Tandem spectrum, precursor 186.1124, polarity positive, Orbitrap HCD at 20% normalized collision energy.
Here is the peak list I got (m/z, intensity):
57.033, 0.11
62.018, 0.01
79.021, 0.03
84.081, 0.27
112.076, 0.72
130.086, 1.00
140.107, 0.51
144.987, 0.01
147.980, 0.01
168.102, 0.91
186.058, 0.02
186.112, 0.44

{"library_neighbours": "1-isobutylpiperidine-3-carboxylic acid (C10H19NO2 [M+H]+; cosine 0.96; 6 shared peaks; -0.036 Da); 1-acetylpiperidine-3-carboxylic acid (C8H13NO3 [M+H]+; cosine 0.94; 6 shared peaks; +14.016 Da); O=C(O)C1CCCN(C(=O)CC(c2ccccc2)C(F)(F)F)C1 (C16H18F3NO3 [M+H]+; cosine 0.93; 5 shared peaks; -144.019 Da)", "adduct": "[M+H]+", "candidate_formulas": "C9H15NO3 (-0.4 ppm)", "formula": "C9H15NO3", "smiles": "CCC(=O)N1CCCC(C(=O)O)C1", "name": "1-propionylpiperidine-3-carboxylic acid"}
